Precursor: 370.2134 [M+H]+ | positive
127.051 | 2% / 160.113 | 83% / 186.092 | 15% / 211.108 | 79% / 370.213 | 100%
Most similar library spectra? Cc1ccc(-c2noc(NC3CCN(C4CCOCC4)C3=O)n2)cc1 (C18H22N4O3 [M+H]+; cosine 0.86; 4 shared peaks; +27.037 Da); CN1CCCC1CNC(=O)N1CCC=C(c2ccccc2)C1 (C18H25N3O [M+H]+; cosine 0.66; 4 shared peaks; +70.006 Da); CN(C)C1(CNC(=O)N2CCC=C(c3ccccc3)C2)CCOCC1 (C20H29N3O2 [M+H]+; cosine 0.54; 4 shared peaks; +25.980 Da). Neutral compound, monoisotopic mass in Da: 369.2052. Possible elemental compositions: C18H34ClF2NS (-2.0 ppm), C19H32NO4P (-2.1 ppm), C21H27N3O3 (+2.4 ppm), C13H31N5O5S (+4.2 ppm); 44 CHNOPSFCl formulas within 10 ppm. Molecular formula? C21H27N3O3. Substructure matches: lactam, urea, benzene ring. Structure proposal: O=C(NC1CCN(C2CCOCC2)C1=O)N1CCC=C(c2ccccc2)C1. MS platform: Bruker timsTOF Pro 2. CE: 20 eV. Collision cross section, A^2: 199.9.
